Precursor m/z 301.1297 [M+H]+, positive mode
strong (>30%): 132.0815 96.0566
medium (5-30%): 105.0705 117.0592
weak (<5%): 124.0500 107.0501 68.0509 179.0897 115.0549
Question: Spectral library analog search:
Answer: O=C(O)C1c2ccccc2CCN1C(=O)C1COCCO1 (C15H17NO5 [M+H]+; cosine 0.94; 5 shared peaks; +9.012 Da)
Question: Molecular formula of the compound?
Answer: C15H16N4O3
Question: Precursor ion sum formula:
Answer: C15H17N4O3+
Question: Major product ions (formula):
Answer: 132.0815 C9H10N+, 117.0592 C8H7N+, 105.0705 C8H9+, 96.0566 C4H6N3+
Question: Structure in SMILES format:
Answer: Cc1n[nH]c(CC(=O)N2CCc3ccccc3C2C(=O)O)n1
Question: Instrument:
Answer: Bruker timsTOF Pro 2
Question: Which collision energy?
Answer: 40 eV
Question: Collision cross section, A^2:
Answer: 172.1
